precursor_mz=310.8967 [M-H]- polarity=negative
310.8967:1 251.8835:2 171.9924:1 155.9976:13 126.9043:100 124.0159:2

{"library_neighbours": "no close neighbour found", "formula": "C8H6ClIO3", "groups": "ester, phenol, methoxy, benzene ring, aryl chloride", "smiles": "COC(=O)c1cc(Cl)c(O)c(I)c1", "instrument": "Orbitrap ID-X", "collision_energy": "60% (normalized)"}
